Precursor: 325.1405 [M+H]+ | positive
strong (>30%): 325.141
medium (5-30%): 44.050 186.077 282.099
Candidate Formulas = C8H17F5N6O2 (-0.3 ppm), C16H16N6O2 (-0.8 ppm), C14H26FO3PS (+2.4 ppm), C11H16F4N6O (+3.2 ppm); 26 CHNOPSFCl formulas within 5 ppm
Formula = C16H16N6O2
Rdbe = 12
Name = rac-4-{5-[(3aR,6aR)-hexahydro-1H-furo[3,4-c]pyrrol-3a-yl]-1,2,4-oxadiazol-3-yl}-2-(1H-pyrazol-1-yl)pyridine
Smiles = c1cnn(-c2cc(-c3noc(C45CNCC4COC5)n3)ccn2)c1
Instrument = Orbitrap ID-X
Collision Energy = NCE 20%
